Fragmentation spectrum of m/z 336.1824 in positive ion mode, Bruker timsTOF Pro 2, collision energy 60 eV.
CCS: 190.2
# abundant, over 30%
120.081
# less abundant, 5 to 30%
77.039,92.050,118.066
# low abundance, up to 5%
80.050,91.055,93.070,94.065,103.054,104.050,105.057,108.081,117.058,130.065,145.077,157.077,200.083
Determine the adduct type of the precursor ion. [M+H]+
MONOISOTOPIC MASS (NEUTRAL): 335.1746
What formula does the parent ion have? C19H22N5O+
MS2 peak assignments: 120.081 C8H10N+; 118.066 C8H8N+; 104.050 C7H6N+; 92.050 C6H6N+; 91.055 C7H7+; 77.039 C6H5+
Formula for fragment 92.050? C6H6N+
What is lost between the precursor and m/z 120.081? C11H12N4O
Do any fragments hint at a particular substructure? 77.039 = phenyl
Which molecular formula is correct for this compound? C19H21N5O
Calculate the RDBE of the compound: 12
Substructures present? urea, benzene ring, pyridine, pyrazole
Can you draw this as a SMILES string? Cc1cnccc1CCNC(=O)Nc1cnn(-c2ccccc2)c1C
